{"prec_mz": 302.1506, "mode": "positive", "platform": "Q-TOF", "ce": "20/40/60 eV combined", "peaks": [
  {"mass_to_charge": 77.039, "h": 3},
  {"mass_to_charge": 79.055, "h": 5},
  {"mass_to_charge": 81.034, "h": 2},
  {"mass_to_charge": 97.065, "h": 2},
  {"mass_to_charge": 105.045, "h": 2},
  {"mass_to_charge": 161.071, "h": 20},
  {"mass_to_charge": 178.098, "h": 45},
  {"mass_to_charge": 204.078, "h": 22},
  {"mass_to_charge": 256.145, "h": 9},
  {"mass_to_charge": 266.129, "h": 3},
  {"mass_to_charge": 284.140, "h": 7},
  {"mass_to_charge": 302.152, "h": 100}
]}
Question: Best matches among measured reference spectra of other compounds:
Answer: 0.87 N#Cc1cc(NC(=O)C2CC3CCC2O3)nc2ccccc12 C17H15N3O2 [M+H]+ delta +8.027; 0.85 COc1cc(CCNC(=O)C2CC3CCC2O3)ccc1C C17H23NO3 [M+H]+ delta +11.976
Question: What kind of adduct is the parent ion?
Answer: [M+H]+
Question: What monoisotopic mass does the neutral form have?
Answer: 301.1426
Question: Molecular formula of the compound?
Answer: C16H19N3O3
Question: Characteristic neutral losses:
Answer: H2O (water) to 284.140
Question: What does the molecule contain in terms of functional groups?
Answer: amide, lactam, pyridine
Question: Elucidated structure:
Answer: C1CCC(=O)N1c1ccc(NC(=O)C2CC3CCC2O3)nc1
